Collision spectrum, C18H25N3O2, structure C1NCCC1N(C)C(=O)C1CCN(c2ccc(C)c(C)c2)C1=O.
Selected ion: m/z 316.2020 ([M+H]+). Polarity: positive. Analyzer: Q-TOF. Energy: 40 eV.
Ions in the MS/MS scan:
mz 70.0669; int 7; label C4H8N+ | mz 101.1083; int 28; label C5H13N2+ | mz 146.0610; int 11; label C9H8NO+ | mz 160.1135; int 6; label C11H14N+ | mz 188.1077; int 36; label C12H14NO+ | mz 216.1026; int 100; label C13H14NO2+ | mz 270.1605; int 12; label C16H20N3O+
Ion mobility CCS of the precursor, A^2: 187.5
